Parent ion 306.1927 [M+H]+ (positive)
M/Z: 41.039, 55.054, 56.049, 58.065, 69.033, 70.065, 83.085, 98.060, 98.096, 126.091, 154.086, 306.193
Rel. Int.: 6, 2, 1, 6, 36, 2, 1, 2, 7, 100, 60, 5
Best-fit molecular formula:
C15H23N5O2
Major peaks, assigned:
154.086 C8H12NO2+, 126.091 C7H12NO+, 98.096 C6H12N+, 69.033 C4H5O+, 41.039 C3H5+
Moieties:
amide; lactam
SMILES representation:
CCC(C(=O)N1CC(n2nc(C)nc2C)C1)N1CCCC1=O
Instrument:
Orbitrap ID-X, MSn scans merged into one pseudo-MS2
Collision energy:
NCE 15/20/40/60 merged
